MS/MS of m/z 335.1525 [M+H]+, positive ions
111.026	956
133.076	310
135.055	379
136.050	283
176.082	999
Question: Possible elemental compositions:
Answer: C9H19FN10OS (+1.3 ppm), C8H21ClF2N8O2 (+2.4 ppm), C16H19FN4O3 (+3.3 ppm), C16H22N4O2S (-3.4 ppm), C17H28Cl2O2 (-4.2 ppm); 27 CHNOPSFCl formulas within 5 ppm
Question: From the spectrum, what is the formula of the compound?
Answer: C16H22N4O2S
Question: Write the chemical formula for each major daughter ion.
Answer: 176.082 C9H10N3O+, 135.055 C7H7N2O+, 111.026 C6H7S+
Question: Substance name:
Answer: 3-methyl-1-[1-methyl-3-(oxolan-2-yl)-1H-pyrazol-5-yl]-3-[(5-methylthiophen-2-yl)methyl]urea
Question: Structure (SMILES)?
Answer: Cc1ccc(CN(C)C(=O)Nc2cc(C3CCCO3)nn2C)s1
Question: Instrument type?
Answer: Orbitrap ID-X
Question: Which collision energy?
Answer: 60% (normalized)
